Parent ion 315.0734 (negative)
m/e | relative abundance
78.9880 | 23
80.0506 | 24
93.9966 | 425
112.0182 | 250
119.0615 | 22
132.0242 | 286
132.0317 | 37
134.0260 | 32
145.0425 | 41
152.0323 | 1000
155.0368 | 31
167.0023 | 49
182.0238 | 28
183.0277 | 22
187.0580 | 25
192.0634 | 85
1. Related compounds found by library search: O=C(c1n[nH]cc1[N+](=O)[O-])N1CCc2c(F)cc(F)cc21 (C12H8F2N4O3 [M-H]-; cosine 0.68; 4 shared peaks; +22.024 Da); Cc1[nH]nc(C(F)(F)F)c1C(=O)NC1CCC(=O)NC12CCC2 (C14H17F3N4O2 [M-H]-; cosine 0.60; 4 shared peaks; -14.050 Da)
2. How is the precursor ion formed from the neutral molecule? [M-H]-
3. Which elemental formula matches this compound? C12H14F2N4O2S
4. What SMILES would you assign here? CC(C)(NS(C)(=O)=O)c1cn(-c2cccc(F)c2F)nn1
5. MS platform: Bruker timsTOF Pro 2
6. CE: 40 eV
7. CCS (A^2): 171.6
